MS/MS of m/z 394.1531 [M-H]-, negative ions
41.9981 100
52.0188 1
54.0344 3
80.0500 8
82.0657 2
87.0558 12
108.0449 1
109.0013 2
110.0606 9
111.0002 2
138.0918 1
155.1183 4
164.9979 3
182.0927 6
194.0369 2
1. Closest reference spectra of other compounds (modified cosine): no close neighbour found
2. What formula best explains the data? C19H26ClN3O4
3. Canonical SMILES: CCC(NC(=O)C1CCN(C(=O)N(C)C)CC1)(C(=O)O)c1ccc(Cl)cc1
4. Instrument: Orbitrap ID-X
5. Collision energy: 60% (normalized)
